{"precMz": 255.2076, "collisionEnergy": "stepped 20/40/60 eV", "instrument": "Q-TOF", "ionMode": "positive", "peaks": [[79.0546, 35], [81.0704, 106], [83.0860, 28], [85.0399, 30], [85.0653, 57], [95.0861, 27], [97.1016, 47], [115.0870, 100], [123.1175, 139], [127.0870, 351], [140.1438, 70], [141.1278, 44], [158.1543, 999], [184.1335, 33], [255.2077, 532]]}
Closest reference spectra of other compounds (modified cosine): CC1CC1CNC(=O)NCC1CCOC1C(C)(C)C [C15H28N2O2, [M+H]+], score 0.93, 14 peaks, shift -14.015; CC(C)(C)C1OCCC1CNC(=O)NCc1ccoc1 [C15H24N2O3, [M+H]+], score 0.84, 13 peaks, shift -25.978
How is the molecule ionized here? [M+H]+
Formulas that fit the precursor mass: C14H26N2O2 (+3.5 ppm), C7H23FN8O (+9.6 ppm)
From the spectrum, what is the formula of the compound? C14H26N2O2
Key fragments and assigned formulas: 158.1543 C9H20NO+, 127.0870 C6H11N2O+, 123.1175 C9H15+
Neutral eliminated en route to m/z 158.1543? C5H7NO
Translate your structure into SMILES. CC(C)(C)C1OCCC1CNC(=O)NCC1CC1
